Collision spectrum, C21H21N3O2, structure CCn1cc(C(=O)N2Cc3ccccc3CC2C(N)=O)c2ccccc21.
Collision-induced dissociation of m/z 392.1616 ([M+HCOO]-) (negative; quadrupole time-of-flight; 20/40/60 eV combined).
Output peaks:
{346.156, 100} (C21H20N3O2-)
{303.151, 63} (C20H19N2O-)
{116.050, 12} (C8H6N-)
{183.058, 12} (C11H7N2O-)
{230.082, 11}
{392.165, 8}
{140.050, 8} (C10H6N-)
{287.121, 5} (C19H15N2O-)
